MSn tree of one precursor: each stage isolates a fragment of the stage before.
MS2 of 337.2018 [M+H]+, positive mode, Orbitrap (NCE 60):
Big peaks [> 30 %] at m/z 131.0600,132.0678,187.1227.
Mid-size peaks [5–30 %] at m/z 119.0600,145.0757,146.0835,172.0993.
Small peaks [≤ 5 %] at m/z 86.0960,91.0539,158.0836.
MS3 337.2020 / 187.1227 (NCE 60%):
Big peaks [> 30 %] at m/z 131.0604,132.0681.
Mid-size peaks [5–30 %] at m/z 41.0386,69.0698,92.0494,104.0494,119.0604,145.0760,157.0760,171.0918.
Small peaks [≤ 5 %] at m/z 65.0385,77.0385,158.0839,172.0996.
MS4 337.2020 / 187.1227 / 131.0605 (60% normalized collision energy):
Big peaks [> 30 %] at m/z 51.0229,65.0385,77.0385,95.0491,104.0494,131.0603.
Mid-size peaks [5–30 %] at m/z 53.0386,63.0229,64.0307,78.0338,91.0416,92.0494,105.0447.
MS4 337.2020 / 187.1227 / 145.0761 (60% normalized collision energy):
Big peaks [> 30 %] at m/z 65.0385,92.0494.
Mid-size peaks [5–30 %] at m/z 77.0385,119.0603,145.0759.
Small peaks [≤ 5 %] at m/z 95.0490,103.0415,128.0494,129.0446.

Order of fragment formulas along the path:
C20H25N4O+, minus C8H10N2O gives C12H15N2+, minus C4H8 gives C8H7N2+
C20H25N4O+, minus C8H10N2O gives C12H15N2+, minus C3H6 gives C9H9N2+
Formula	C20H24N4O
Smiles	CCC(C)C(NC(=O)NCc1ccccc1)c1nc2ccccc2[nH]1
